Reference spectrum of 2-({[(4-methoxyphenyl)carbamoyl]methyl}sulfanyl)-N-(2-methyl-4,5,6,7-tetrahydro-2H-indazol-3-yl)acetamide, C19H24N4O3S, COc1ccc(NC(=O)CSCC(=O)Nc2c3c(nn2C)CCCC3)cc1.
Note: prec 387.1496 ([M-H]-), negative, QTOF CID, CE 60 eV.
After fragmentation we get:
mass/charge|I(rel)|label
72.9757|0.139|C2HOS-
82.0422|0.044|
107.0373|0.112|
118.0290|0.083|C7H4NO-
134.0247|0.522|C7H4NO2-
135.0798|0.724|
146.0251|0.811|C8H4NO2-
150.1035|1.000|C8H12N3-
160.0540|0.033|
160.0894|0.042|C9H10N3-
161.0460|0.025|
162.0680|0.075|C8H8N3O-
188.0835|0.080|
194.0763|0.151|C9H12N3S-
204.1154|0.034|
222.0709|0.049|C10H12N3OS-
CCS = 195.6
